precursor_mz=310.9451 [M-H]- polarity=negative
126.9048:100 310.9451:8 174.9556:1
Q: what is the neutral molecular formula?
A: C8H10ClIN2O
Q: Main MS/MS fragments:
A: 126.9048 I-
Q: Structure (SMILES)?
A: c1(NC(C)CO)cc(I)c(Cl)cn1
Q: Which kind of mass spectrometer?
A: Orbitrap ID-X, MSn scans merged into one pseudo-MS2
Q: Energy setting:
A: NCE 20/30/40/60 merged
